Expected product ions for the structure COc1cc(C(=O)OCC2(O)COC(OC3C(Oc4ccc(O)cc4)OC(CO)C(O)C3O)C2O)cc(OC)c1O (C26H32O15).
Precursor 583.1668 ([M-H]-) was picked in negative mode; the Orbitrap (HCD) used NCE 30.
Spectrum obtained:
137.024 | 25% "C7H5O3-"
153.055 | 5% "C8H9O3-"
197.045 | 100% "C9H9O5-"
